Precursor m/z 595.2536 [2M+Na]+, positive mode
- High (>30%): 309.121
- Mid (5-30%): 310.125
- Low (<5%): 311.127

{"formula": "C16H18N2O3", "precursor_ion": "C32H36N4NaO6+", "instrument": "Bruker timsTOF Pro 2", "collision_energy": "40 eV", "ccs": "237.9"}
